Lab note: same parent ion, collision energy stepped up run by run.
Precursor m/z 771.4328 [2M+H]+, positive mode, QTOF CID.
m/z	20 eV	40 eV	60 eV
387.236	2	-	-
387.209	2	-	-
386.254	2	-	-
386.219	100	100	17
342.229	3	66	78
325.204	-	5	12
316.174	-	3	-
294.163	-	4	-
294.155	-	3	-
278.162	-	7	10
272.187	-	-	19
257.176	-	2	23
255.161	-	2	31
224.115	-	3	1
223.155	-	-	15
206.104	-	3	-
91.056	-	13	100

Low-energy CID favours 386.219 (C20H28N5O3+), whereas high-energy CID favours 91.056 (C7H7+).
- Can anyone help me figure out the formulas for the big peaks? 386.219 C20H28N5O3+, 342.229 C19H28N5O+, 278.162 C13H20N5O2+, 272.187 C15H22N5+, 257.176 C15H21N4+, 255.161 C15H19N4+, 223.155 C11H19N4O+, 91.056 C7H7+
- Anyone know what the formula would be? C20H27N5O3
- Which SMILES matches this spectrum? CCCC(=O)N1CCC(c2n[nH]c(CNC(=O)OCc3ccccc3)n2)CC1
